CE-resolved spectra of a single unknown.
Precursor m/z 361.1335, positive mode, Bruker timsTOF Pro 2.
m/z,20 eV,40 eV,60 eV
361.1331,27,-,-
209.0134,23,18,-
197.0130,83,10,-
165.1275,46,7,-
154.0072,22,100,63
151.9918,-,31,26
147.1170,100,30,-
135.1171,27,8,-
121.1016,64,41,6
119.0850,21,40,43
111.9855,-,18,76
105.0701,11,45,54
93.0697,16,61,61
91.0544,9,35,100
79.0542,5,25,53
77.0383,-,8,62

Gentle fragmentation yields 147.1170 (C11H15+) as the main ion, while stronger fragmentation makes 91.0544 (C7H7+) the main ion.
Adduct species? [M+H]+. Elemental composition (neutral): C17H20N4O3S. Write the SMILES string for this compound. O=C(c1nnc(-c2cscn2)o1)N1CC2(CCC2)C1C1CCOCC1.
